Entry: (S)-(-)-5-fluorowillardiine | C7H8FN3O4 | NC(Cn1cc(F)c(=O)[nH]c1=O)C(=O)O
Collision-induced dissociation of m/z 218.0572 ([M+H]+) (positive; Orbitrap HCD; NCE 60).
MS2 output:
42.0337 22 C2H4N+
69.0445 100 C3H5N2+
69.9921 11
74.0398 11
81.0445 32 C4H5N2+
82.0285 17
86.0398 11
88.0191 10
101.0508 18 C4H6FN2+
102.0348 19
109.0395 9 C5H5N2O+
155.0251 16 C6H4FN2O2+
